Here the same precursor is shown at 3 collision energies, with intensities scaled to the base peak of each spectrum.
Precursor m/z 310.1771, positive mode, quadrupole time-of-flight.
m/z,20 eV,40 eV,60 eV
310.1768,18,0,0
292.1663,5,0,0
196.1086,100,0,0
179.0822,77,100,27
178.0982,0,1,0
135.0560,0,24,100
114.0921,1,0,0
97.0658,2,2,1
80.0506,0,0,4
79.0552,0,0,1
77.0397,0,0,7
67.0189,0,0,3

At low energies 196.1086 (C9H14N3O2+) dominates the spectrum; 135.0560 (C7H7N2O+) does so at high energies.
adduct	[M+H]+
formula	C15H23N3O4
smiles	C1(CO)(NC(=O)c2n[nH]c3c2CC(C)OC3C)CCOCC1
name	rac-(5R,7S)-N-[4-(hydroxymethyl)oxan-4-yl]-5,7-dimethyl-1H,4H,5H,7H-pyrano[3,4-c]pyrazole-3-carboxamide
